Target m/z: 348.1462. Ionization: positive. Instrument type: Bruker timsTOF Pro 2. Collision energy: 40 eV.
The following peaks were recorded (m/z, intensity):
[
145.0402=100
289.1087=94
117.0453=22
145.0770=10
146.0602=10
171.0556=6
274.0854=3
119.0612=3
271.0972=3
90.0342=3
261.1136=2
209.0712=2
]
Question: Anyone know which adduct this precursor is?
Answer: [M+H]+
Question: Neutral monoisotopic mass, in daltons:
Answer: 347.1382
Question: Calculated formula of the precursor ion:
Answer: C19H18N5O2+
Question: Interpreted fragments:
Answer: 289.1087 C17H13N4O+, 171.0556 C10H7N2O+, 145.0770 C9H9N2+, 145.0402 C8H5N2O+, 117.0453 C7H5N2+
Question: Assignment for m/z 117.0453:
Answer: C7H5N2+
Question: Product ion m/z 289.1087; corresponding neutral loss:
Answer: C2H5NO
Question: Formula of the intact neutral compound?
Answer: C19H17N5O2
Question: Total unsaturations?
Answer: 14
Question: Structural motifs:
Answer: amide; benzene ring; indole; pyrazole
Question: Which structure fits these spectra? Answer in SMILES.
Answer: CNC(=O)Cn1ccc2ccc(NC(=O)c3cccc4[nH]ncc34)cc21
